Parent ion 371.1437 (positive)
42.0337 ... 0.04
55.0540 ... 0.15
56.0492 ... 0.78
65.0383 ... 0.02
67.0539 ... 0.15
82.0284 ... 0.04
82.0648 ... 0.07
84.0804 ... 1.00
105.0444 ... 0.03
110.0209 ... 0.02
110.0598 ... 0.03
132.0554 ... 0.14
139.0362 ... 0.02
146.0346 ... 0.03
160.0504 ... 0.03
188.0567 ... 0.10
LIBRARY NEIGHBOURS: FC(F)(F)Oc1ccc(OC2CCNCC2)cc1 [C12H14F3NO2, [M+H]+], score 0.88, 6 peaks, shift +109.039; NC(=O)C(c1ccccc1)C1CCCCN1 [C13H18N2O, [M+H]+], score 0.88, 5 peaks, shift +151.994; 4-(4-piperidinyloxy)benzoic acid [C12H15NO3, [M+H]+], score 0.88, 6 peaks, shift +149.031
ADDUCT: [M+H]+
NEUTRAL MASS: 370.1365
FORMULA: C15H17F3N6O2
FRAGMENTS: 188.0567 C8H6N5O+, 84.0804 C5H10N+, 67.0539 C5H7+, 56.0492 C3H6N+, 55.0540 C4H7+
GROUPS: urea; benzene ring; piperidine; trifluoromethyl
SMILES: O=C(Nc1ccc(-n2cnnn2)cc1)N1CCCC(OCC(F)(F)F)C1
INSTRUMENT: Orbitrap ID-X
COLLISION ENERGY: 60% (normalized)
